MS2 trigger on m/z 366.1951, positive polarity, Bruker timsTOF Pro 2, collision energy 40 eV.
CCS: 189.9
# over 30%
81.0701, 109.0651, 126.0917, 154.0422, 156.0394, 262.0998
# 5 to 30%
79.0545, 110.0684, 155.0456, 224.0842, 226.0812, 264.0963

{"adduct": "[M+H]+", "formula": "C19H28ClN3O2", "groups": "amide, primary amine, tertiary amine, benzene ring, morpholine, aryl chloride", "smiles": "Clc1ccccc1C(CNC(=O)C1CCCC(N)C1)N1CCOCC1", "name": "3-amino-N-[2-(2-chlorophenyl)-2-(morpholin-4-yl)ethyl]cyclohexane-1-carboxamide"}
